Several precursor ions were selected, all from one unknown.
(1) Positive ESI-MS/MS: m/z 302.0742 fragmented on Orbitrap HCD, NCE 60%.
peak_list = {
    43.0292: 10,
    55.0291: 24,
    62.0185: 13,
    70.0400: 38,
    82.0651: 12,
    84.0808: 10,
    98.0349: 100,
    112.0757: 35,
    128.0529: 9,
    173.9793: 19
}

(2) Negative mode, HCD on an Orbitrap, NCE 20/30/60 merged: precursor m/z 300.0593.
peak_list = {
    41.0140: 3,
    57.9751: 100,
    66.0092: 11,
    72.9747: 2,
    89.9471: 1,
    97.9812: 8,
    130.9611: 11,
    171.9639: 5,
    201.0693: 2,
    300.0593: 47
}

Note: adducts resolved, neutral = 301.0669 from 302.0742 as [M+H]+; 301.0666 from 300.0593 as [M-H]-.
formula: C10H15N5O2S2
fragments: from the [M-H]- precursor, 171.9639 C4H2N3OS2-, 130.9611 C2HN3S2-, 97.9812 C2N3S-, 57.9751 CNS-
name: 1-{[(5-amino-1,3,4-thiadiazol-2-yl)sulfanyl]acetyl}piperidine-4-carboxamide
smiles: NC(=O)C1CCN(C(=O)CSc2nnc(N)s2)CC1
